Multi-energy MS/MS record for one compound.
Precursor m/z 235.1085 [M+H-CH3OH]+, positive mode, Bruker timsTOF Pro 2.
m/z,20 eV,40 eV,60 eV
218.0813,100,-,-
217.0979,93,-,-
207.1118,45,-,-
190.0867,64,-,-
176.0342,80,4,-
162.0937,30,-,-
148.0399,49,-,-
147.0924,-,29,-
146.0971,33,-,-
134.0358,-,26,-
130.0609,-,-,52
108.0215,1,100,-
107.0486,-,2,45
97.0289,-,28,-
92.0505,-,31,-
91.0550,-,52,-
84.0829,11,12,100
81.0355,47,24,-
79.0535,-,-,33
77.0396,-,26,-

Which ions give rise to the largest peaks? 218.0813 C12H12NO3+; 217.0979 C12H13N2O2+; 207.1118 C11H15N2O2+; 190.0867 C11H12NO2+; 176.0342 C9H6NO3+; 162.0937 C10H12NO+; 148.0399 C8H6NO2+; 147.0924 C9H11N2+. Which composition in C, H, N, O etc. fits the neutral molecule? C13H18N2O4. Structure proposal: COCc1ccc(C(=O)NC2CCCCNC2=O)o1.
